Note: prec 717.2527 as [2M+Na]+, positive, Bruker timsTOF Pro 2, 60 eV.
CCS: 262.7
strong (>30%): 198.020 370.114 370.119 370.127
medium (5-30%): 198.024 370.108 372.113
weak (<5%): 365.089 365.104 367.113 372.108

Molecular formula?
C17H21N3O3S
Determine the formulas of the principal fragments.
198.020 C6H9NNaO3S+
Please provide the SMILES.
N#CC1CN(C(=O)NCC2CCCS2(=O)=O)CC1c1ccccc1
